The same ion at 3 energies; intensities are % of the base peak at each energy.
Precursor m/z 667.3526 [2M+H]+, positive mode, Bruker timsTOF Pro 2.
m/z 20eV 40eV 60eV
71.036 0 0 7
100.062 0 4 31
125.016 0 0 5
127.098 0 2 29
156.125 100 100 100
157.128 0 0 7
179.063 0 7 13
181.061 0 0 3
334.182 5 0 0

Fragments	179.063 C11H12Cl+, 156.125 C6H14N5+, 127.098 C5H11N4+, 100.062 C2H6N5+
Formula	C17H24ClN5
Smiles	CCCCn1nnnc1CNC1(c2ccc(Cl)cc2)CCCC1
